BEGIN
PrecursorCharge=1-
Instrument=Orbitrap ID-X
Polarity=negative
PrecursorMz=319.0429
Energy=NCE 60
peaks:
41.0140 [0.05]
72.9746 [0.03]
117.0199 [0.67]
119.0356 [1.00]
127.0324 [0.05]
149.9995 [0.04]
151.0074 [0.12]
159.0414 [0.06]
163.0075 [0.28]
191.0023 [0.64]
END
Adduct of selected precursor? [M-H]-. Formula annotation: C12H12N6OS2. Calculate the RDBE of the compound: 10. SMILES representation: Cc1nc(NC(=O)CSc2ncnc3nc[nH]c23)sc1C.
